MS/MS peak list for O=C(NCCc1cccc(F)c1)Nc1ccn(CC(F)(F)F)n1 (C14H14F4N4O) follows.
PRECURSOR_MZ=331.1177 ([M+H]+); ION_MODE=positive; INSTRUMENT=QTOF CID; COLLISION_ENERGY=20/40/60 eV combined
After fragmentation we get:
strong (30-100%): 103.055 / 123.061 / 140.088 / 331.119 [C14H15F4N4O+] | medium (5-30%): 77.040 / 122.036 [C5H4N3O+] / 166.060 [C5H7F3N3+] / 192.039 [C6H5F3N3O+]
